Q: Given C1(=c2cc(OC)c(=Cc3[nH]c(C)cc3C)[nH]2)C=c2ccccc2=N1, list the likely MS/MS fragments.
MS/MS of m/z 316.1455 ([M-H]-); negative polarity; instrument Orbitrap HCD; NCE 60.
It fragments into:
abundant, above 30% of base peak | 140.050 / 269.095 / 284.119 [C19H14N3-] / 286.098 [C18H12N3O-] / 300.113 [C19H14N3O-]
